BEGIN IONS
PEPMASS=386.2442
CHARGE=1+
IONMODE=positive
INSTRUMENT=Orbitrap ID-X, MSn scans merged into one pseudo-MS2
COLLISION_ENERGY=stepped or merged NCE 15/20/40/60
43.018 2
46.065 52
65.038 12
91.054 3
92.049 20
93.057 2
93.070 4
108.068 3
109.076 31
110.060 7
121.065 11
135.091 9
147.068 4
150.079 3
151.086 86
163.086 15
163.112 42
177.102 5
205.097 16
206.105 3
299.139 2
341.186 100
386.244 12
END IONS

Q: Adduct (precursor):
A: [M+H-H2O]+
Q: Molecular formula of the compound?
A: C22H33N3O4
Q: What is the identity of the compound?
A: PROPAN-2-YL 2,4-DIMETHYL-5-{4-[2-OXO-2-(PYRROLIDIN-1-YL)ETHYL]PIPERIDINE-1-CARBONYL}-1H-PYRROLE-3-CARBOXYLATE
Q: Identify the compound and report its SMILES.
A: Cc1[nH]c(C(=O)N2CCC(CC(=O)N3CCCC3)CC2)c(C)c1C(=O)OC(C)C
